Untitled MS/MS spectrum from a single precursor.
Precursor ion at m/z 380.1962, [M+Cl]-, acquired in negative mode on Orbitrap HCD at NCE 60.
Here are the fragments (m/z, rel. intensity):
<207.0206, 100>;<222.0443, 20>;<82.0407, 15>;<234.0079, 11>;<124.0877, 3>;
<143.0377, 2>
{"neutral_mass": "345.2277", "precursor_ion": "C17H27ClN7O-", "fragments": "82.0407 C3H4N3-", "formula": "C17H27N7O", "rdbe": "8", "groups": "urea; piperidine; pyrazole", "smiles": "CCCn1nccc1NC(=O)NC1CCCN(c2cc(C)nn2C)C1"}
